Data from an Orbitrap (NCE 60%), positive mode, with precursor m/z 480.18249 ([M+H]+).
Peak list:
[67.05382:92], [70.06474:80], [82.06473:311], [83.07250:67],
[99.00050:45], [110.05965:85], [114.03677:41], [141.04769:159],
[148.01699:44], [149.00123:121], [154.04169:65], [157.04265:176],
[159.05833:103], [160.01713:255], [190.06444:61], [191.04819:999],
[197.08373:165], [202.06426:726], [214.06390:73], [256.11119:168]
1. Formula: C22H30ClN5O3S
2. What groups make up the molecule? amide; aniline nitrogen; sulfonamide; benzene ring; piperidine; piperazine; imidazole
3. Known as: 1-(3-CHLOROPHENYL)-4-(1-{[1-(PROPAN-2-YL)-1H-IMIDAZOL-4-YL]SULFONYL}PIPERIDINE-4-CARBONYL)PIPERAZINE
4. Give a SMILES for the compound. CC(C)n1cnc(S(=O)(=O)N2CCC(C(=O)N3CCN(c4cccc(Cl)c4)CC3)CC2)c1
